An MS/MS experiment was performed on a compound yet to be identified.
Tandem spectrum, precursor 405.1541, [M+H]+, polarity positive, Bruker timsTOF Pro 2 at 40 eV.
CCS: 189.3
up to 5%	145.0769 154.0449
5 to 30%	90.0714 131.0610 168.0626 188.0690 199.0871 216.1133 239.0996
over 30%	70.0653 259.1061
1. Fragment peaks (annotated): 259.1061 C12H14F3N2O+, 216.1133 C12H14N3O+, 199.0871 C12H11N2O+, 70.0653 C4H8N+
2. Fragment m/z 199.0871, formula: C12H11N2O+
3. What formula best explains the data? C20H19F3N4O2
4. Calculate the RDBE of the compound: 12
5. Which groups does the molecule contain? amide; tertiary amine; nitrile; benzene ring; trifluoromethyl
6. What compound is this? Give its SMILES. CC(C(=O)Nc1ccccc1C#N)N(C)CC(=O)Nc1ccccc1C(F)(F)F
